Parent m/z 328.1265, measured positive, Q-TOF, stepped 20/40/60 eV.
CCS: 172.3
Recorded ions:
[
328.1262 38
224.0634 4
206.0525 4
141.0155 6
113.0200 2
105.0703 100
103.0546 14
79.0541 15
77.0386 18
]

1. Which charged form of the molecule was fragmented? [M+H]+
2. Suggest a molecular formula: C18H15F2N3O
3. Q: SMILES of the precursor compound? O=C(Nc1ccnn1CCc1ccccc1)c1ccc(F)cc1F
